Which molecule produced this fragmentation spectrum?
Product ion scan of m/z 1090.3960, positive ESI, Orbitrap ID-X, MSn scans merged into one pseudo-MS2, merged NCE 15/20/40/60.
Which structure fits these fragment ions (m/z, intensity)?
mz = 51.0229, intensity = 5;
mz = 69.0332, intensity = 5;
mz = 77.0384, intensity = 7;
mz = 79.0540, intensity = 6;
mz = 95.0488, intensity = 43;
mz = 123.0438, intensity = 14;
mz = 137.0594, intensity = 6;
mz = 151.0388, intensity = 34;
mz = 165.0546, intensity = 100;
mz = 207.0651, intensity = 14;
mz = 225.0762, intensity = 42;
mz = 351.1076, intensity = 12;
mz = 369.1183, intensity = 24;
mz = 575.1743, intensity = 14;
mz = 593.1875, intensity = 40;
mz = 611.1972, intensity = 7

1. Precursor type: [M+NH4]+
2. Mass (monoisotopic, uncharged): 1072.3635
3. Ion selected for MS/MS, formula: C48H68NO27+
4. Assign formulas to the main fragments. 593.1875 C28H33O14+, 165.0546 C9H9O3+, 95.0488 C6H7O+
5. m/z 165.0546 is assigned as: C9H9O3+
6. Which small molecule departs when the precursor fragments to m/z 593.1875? C20H35NO13
7. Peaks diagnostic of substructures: 77.0384 = phenyl
8. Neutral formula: C48H64O27
9. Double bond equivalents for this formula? 17
10. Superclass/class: Saccharolipids
11. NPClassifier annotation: Terpenoids > Monoterpenoids > Secoiridoid monoterpenoids
12. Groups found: ester, phenol, alcohol, methoxy, glycoside, benzene ring
13. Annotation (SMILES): CC=C1C(OC2OC(CO)C(O)C(O)C2O)OC=C(C(=O)OC)C1CC(=O)OCC1OC(OCCc2ccc(O)cc2)C(OC(=O)CC2C(C(=O)OC)=COC(OC3OC(CO)C(O)C(O)C3O)C2=CC)C(O)C1O
14. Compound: Oleonuezhenide
